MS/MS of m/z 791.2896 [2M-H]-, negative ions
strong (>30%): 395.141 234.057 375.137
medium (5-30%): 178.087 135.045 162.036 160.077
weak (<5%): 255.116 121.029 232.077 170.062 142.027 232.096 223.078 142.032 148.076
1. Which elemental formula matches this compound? C22H21FN2O4
2. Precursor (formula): C44H41F2N4O8-
3. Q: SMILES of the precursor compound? O=C(CCc1ncc(-c2ccccc2F)o1)N1CCOC(c2cccc(O)c2)C1
4. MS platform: Bruker timsTOF Pro 2
5. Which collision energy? 60 eV
6. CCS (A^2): 265.0
